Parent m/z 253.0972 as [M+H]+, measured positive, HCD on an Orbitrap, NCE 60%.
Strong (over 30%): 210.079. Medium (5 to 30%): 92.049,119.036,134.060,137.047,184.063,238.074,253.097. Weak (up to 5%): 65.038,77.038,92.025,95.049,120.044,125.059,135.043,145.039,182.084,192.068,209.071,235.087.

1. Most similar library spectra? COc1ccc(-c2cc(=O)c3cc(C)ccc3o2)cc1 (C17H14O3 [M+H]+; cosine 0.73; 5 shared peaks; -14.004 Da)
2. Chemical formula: C15H12N2O2
3. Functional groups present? methoxy, benzene ring, pyrimidine
4. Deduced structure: COc1cccc(-c2nc(=O)c3ccccc3[nH]2)c1
